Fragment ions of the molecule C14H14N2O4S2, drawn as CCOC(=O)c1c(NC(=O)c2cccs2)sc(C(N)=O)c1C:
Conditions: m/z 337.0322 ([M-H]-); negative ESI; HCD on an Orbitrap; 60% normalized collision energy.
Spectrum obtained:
41.9979 : 44 [CNO-]; 56.9797 : 5; 70.9954 : 17; 82.9953 : 100 [C4H3S-]; 110.0064 : 3 [C5H4NS-]; 138.0011 : 9 [C6H4NOS-]; 150.0551 : 6; 152.9876 : 2 [C6H3NO2S-]; 153.0116 : 2 [C6H5N2OS-]; 181.0065 : 6 [C7H5N2O2S-]; 188.0160 : 3; 247.9834 : 2 [C11H6NO2S2-]
